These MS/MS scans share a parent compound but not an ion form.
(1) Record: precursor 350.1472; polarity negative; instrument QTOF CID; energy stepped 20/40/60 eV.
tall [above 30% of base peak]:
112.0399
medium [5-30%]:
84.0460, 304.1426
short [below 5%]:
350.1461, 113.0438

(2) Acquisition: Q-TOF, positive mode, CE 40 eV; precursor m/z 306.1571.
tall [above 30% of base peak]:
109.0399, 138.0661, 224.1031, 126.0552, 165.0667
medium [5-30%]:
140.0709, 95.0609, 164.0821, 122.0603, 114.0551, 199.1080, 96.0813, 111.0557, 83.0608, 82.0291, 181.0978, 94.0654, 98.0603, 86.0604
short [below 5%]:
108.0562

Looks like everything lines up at 305.1490 from 350.1472 as [M+HCOO]-; 305.1498 from 306.1571 as [M+H]+ neutral.
What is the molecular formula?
C14H19N5O3
Annotate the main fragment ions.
from the [M+HCOO]- precursor, 304.1426 C14H18N5O3-; 112.0399 C5H6NO2-; 84.0460 C4H6NO-
2D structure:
c1cnn(C)c1C(=O)N1CC(N2CC(C(=O)NC)CC2=O)C1
